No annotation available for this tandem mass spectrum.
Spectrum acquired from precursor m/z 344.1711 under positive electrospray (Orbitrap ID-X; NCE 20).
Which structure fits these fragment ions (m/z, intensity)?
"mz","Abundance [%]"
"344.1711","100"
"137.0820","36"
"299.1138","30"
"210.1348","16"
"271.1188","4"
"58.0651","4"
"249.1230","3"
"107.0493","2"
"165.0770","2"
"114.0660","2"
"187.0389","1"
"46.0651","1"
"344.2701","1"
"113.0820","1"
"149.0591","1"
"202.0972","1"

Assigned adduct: [M+H]+. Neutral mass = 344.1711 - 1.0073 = 343.1638 Da.
There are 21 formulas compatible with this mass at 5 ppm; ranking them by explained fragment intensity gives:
C17H21N5O3 -1.8 ppm, 100%
C11H22N9O2P +1.2 ppm, 99%
C12H22ClN9O +0.7 ppm, 98%
C15H23F2N5S -1.2 ppm, 78%
C17H29NO2S2 -0.4 ppm, 58%
Parsimony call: C17H21N5O3 (-1.8 ppm, RDBE 10) beats C11H22N9O2P, which covers the fragments equally but needs more heteroatom kinds.
MS2 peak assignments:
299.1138 C15H15N4O3+, loss of dimethylamine or ethylamine (C2H7N)
271.1188 C14H15N4O2+, loss of C3H7NO
210.1348 C9H16N5O+, loss of C8H6O2
137.0820 C6H9N4+, loss of C11H13NO3
58.0651 C3H8N+, loss of C14H14N4O3
Match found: C17H21N5O3 / Cc1nnc2n1CC(C(=O)N(C)C)N(C(=O)Cc1cccc(O)c1)C2
